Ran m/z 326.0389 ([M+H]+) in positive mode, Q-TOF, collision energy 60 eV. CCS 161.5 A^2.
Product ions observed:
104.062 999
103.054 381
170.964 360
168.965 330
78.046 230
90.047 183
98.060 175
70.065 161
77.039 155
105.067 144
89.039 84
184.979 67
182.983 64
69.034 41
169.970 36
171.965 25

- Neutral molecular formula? C14H16BrNO3
- Deduced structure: N1(C(=O)CCc2ccccc2Br)CCC(C(=O)O)C1
